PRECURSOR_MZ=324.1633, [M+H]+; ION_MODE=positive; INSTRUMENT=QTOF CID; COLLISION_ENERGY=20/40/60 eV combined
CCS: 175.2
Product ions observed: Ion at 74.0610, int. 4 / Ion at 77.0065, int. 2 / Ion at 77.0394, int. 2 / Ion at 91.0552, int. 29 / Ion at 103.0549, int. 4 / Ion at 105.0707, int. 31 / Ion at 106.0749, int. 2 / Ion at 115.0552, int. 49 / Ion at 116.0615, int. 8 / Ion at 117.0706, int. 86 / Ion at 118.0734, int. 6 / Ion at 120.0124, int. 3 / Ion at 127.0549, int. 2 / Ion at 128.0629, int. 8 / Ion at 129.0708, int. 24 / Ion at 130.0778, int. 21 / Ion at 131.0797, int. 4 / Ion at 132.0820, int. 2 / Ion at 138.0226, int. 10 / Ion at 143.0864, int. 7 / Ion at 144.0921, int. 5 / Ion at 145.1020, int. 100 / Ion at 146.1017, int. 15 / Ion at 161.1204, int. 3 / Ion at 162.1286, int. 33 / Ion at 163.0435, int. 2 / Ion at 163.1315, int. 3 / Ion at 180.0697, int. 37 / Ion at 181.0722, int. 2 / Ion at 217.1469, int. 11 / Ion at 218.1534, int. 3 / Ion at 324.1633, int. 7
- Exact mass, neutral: 323.1555
- Identify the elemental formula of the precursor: C17H26NO3S+
- Identify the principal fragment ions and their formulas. 145.1020 C11H13+; 117.0706 C9H9+; 115.0552 C9H7+
- What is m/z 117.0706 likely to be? C9H9+
- Assign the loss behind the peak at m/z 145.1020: C6H13NO3S
- Formula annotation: C17H25NO3S
- How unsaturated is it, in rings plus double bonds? 6
- Moieties: amide; benzene ring
- Structure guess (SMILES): Cc1ccccc1C1(CNC(=O)C(C)S(=O)(=O)C(C)C)CC1
